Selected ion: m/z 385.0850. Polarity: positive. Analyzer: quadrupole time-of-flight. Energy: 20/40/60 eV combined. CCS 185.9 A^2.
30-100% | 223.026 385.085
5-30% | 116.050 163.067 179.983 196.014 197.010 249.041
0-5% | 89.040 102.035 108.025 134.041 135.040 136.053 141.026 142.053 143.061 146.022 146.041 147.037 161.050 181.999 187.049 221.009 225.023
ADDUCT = [M+H]+
CANDIDATE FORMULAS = C21H13N4O2P (+0.3 ppm), C17H13ClF4N4 (+3.2 ppm), C15H9F5N6O (+5.0 ppm); 194 CHNOPSFCl formulas within 10 ppm
FORMULA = C17H13ClF4N4
FRAGMENTS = 223.026 C8H7ClF3N2+; 179.983 C6H2ClF3N+; 163.067 C9H8FN2+
SMILES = N#Cc1ccc(N2CCN(c3ncc(C(F)(F)F)cc3Cl)CC2)c(F)c1
